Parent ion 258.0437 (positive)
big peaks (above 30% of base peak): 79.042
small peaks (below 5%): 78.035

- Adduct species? [M+H]+
- Which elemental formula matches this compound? C13H8ClN3O
- Precursor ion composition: C13H9ClN3O+
- SMILES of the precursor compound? c1ccc(-c2noc(-c3ccncc3)n2)cc1Cl
- Instrument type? Bruker timsTOF Pro 2
- Collision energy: 60 eV
- Collision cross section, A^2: 165.7
